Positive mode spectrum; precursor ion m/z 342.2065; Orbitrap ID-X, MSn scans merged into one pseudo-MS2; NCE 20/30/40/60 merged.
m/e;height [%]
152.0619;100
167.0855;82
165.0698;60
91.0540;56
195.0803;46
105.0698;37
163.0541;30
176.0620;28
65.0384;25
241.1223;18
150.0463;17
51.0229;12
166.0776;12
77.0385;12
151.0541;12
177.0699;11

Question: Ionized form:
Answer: [M+H]+
Question: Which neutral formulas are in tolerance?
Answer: C21H27NO3 (+0.4 ppm), C14H33ClN3O2P (-2.0 ppm), C16H30F3NOS (-2.3 ppm), C18H28FNO4 (-3.0 ppm); 16 CHNOPSFCl formulas within 5 ppm
Question: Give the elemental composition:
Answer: C21H27NO3
Question: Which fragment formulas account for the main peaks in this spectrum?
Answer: 195.0803 C14H11O+, 176.0620 C14H8+, 167.0855 C13H11+, 165.0698 C13H9+, 163.0541 C13H7+, 152.0619 C12H8+, 105.0698 C8H9+, 91.0540 C7H7+
Question: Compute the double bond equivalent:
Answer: 9
Question: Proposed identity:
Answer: 1-[2-(benzyloxy)-3-ethoxyphenyl]-N-(tetrahydrofuran-2-ylmethyl)methanamine
Question: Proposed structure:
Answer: CCOc1cccc(CNCC2CCCO2)c1OCc1ccccc1
